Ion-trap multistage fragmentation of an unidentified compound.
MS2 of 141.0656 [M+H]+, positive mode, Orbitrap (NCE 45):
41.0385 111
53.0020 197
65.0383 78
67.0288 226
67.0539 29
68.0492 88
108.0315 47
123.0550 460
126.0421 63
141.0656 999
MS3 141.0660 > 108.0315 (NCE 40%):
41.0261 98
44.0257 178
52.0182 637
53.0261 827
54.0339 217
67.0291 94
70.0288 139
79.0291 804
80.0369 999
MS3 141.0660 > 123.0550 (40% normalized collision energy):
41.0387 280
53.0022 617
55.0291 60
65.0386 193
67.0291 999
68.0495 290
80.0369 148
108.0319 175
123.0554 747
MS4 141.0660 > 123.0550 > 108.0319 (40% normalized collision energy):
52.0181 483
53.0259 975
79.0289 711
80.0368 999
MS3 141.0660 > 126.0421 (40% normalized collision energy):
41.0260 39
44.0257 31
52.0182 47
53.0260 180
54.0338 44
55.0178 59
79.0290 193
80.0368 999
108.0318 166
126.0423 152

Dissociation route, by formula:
C6H9N2O2+ -(CH5O)-> C5H4N2O+
C6H9N2O2+ -(H2O)-> C6H7N2O+ -(CH3)-> C5H4N2O+
C6H9N2O2+ -(CH3)-> C5H6N2O2+
- Based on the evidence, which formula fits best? C6H8N2O2
- Structure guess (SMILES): CCc1cc(C(=O)O)n[nH]1
